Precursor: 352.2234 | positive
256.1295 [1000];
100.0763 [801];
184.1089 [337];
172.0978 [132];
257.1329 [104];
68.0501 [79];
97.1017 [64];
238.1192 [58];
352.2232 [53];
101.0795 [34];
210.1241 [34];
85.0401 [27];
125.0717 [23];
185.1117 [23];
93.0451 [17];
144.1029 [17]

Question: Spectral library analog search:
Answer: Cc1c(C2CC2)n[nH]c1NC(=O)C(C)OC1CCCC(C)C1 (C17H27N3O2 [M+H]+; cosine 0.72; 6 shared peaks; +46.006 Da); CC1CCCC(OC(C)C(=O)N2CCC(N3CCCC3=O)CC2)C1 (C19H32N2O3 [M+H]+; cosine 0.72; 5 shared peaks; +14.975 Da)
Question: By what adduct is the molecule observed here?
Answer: [M+H]+
Question: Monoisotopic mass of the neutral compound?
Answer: 351.2158
Question: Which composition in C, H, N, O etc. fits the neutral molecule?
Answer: C18H29N3O4
Question: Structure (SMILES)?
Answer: C(=O)(C(C)OC1CCCC(C)C1)N1CC(OC)CC1c1nnc(C)o1
Question: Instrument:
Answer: Bruker timsTOF Pro 2
Question: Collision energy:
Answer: stepped 20/40/60 eV
Question: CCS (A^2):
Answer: 186.4
